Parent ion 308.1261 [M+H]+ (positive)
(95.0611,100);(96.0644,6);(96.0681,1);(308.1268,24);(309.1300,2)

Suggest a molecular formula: C15H13N7O
Elemental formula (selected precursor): C15H14N7O+
Report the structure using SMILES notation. Cn1ccnc1Cn1cnc2c(nnn2-c2ccccc2)c1=O
Which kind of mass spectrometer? Bruker timsTOF Pro 2
Which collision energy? 20 eV
Collision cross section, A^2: 176.4
